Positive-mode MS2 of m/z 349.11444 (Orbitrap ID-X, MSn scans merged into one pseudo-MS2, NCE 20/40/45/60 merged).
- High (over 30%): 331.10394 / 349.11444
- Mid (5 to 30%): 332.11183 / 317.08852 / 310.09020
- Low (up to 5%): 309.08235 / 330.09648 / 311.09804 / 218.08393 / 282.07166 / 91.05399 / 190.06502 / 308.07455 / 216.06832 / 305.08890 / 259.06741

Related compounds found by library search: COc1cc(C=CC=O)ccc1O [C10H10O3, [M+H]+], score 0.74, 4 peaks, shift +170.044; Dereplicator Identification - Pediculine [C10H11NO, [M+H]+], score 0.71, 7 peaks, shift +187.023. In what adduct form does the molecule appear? [M+H]+. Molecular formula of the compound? C21H14F2N2O. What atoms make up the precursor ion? C21H15F2N2O+. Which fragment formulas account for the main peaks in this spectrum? 332.11183 C21H14F2N2+, 331.10394 C21H13F2N2+, 330.09648 C21H12F2N2+, 317.08852 C20H11F2N2+, 310.09020 C21H11FN2+. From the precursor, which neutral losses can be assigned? H2O (water) to 331.10394. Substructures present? benzene ring; pyridine; aryl fluoride. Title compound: p38 MAPK-IN-1. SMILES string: c12cc[n+]([O-])c(-c3ccccc3C)c1nccc2-c1ccc(F)cc1F.
